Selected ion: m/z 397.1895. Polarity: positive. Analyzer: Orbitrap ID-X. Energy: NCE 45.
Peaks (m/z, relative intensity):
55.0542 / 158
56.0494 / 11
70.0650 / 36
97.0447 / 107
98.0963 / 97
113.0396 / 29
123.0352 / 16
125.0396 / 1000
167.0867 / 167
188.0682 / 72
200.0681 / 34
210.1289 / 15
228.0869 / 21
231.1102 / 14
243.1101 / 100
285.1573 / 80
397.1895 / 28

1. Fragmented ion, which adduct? [M+H]+
2. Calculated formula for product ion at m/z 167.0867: C10H12FO+
3. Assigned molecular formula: C21H24F4N2O
4. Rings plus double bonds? 9
5. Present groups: tertiary amine, aniline nitrogen, benzene ring, piperazine, trifluoromethyl, aryl fluoride
6. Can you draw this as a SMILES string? Fc1ccc(OCCCCN2CCN(c3cccc(C(F)(F)F)c3)CC2)cc1
